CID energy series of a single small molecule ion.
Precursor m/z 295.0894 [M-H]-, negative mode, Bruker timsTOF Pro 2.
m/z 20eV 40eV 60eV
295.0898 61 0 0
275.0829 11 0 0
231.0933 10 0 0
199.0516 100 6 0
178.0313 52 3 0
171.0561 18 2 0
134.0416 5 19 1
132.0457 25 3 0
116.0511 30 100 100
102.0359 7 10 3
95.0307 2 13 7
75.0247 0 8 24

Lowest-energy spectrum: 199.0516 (C11H7N2O2-) on top. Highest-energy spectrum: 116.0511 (C8H6N-) on top.
fragments: 275.0829 C17H11N2O2-, 199.0516 C11H7N2O2-, 178.0313 C9H5FNO2-, 171.0561 C10H7N2O-, 134.0416 C8H5FN-, 132.0457 C8H6NO-, 116.0511 C8H6N-, 95.0307 C6H4F-
formula: C17H13FN2O2
smiles: C#Cc1cccc(NC(=O)CNC(=O)c2ccccc2F)c1
name: N-(3-ethynylphenyl)-2-[(2-fluorophenyl)formamido]acetamide
